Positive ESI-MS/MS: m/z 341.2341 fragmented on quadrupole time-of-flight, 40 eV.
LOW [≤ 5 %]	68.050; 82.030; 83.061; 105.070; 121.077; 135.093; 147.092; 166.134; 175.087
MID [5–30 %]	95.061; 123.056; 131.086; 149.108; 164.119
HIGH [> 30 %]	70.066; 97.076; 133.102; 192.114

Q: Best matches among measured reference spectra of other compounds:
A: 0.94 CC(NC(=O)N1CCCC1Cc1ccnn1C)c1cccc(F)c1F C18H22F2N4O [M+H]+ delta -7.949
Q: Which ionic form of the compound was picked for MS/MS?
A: [M+H]+
Q: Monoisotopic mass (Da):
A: 340.2263
Q: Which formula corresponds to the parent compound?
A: C20H28N4O
Q: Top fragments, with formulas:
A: 192.114 C10H14N3O+; 97.076 C5H9N2+; 70.066 C4H8N+
Q: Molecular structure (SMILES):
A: Cc1cccc(C)c1CCNC(=O)N1CCCC1Cc1ccnn1C
